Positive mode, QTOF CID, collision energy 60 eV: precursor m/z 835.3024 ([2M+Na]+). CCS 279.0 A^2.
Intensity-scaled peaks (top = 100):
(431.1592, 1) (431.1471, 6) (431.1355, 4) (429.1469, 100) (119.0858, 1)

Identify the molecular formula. C20H26N2O5S. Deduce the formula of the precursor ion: C40H52N4NaO10S2+. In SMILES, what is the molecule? N1(C(=O)c2ccco2)CCN(S(=O)(=O)c2ccc(OC)c(C(C)(C)C)c2)CC1.
